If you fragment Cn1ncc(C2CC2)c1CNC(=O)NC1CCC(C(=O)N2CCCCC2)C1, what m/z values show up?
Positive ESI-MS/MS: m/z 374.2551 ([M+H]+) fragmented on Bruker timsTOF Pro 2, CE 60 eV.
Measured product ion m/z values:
69.071 5
77.040 5
84.082 6
86.098 18
93.058 8
94.066 14
95.063 11
108.082 9
112.077 100
119.062 14
120.069 10
123.093 32
135.092 19
152.119 14
152.144 5
180.139 47
CCS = 196.1
